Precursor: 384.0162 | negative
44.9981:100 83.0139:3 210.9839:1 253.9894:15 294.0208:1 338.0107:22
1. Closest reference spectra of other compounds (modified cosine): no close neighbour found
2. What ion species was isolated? [M+HCOO]-
3. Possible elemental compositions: C14H11Cl2N3O3 (+0.7 ppm), C13H10F5NS2 (+1.5 ppm), C10H11F6NOS2 (-1.9 ppm), C9H13N3O7S2 (-4.4 ppm); 55 CHNOPSFCl formulas within 5 ppm
4. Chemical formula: C14H11Cl2N3O3
5. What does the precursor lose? CH2O2 (formic acid from the adduct) to 338.0107
6. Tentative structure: O=C1CC(NC(=O)c2cn(-c3ccc(Cl)c(Cl)c3)cn2)CO1
7. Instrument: Orbitrap ID-X
8. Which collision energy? NCE 20
